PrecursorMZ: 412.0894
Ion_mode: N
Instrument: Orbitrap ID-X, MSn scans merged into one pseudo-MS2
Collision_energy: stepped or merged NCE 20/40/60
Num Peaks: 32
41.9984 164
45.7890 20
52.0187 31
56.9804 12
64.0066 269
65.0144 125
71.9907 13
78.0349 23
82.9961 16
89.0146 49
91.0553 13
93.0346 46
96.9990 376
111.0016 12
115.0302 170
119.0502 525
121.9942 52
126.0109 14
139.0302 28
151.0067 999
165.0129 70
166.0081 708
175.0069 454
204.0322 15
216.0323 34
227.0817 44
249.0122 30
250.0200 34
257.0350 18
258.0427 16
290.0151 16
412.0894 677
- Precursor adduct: [M-H]-
- Molecular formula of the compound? C21H20ClN3O2S
- Precursor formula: C21H19ClN3O2S-
- Mass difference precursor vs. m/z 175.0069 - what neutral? C12H15NO2S
- Diagnostic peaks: 41.9984 = cyanate
- Output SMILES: COc1ccc(CCC(=O)Nc2c3c(nn2-c2ccc(Cl)cc2)CSC3)cc1
